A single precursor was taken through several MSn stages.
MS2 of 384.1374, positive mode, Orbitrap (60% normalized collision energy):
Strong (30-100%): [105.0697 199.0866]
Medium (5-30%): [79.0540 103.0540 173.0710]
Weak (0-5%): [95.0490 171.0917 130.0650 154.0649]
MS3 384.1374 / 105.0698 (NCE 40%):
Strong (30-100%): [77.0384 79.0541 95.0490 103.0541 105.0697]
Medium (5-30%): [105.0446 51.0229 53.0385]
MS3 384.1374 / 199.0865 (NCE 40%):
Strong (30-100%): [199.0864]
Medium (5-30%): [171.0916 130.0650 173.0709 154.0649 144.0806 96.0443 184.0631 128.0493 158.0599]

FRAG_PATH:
C20H22N3O3S+, minus C12H13N3O3S gives C8H9+
C20H22N3O3S+, minus C8H11NO2S gives C12H11N2O+
Adduct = [M+H]+
Formula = C20H21N3O3S
Smiles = O=c1ccc(-c2ccccc2)nn1CCNS(=O)(=O)CCc1ccccc1
